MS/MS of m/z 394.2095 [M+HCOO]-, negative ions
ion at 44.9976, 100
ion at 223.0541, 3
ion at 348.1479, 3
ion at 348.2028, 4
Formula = C17H27N5O3
Fragments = 348.2028 C17H26N5O3-
Instrument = Orbitrap ID-X
Collision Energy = NCE 15%
